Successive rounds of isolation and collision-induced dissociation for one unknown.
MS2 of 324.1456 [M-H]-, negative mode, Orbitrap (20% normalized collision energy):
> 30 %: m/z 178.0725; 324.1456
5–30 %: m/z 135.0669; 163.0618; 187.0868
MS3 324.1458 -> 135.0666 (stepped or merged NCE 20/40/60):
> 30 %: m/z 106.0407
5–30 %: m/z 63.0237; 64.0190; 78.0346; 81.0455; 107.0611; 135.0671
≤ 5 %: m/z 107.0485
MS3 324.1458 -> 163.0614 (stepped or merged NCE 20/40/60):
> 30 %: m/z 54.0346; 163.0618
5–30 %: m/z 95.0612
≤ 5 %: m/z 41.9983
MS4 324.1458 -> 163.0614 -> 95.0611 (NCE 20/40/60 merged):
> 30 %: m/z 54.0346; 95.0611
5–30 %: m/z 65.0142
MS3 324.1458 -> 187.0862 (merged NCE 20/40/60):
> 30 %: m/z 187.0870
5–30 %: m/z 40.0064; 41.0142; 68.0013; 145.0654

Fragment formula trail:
C17H18N5O2- -(C11H11NO2)-> C6H7N4-
C17H18N5O2- -(C10H11NO)-> C7H7N4O- -(C2N2O)-> C5H7N2-
1. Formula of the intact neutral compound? C17H19N5O2
2. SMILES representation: Cc1cc(-c2nnc(NC(=O)Cc3ccc(C)c(C)c3)o2)n(C)n1
